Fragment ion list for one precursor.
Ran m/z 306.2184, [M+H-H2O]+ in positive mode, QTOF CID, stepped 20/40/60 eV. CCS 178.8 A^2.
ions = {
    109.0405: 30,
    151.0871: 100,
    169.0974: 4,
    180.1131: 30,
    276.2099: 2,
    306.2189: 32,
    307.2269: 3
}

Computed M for [M+H-H2O]+: 306.2184 + 17.0033 = 323.2217
Of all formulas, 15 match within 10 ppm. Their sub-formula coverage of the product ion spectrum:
C17H29N3O3 +2.5 ppm, 98%
C15H34NO4P -2.7 ppm, 78%
C12H30ClN7O +5.1 ppm, 79%
m/z 276.2099 unexplained by C12H30ClN7O; explained by C17H29N3O3 as C16H26N3O+.
Formula C17H29N3O3 matches the most product ion signal (+2.5 ppm, 5 rings plus double bonds).
The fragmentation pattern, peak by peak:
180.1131 C9H14N3O+, loss of C8H14O
151.0871 C8H11N2O+, loss of C9H17NO
109.0405 C5H5N2O+, loss of C12H23NO
Solution: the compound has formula C17H29N3O3 and SMILES O=C(NCC(C)(C)C1(O)CCOCC1)c1cc(C)n(C(C)C)n1.
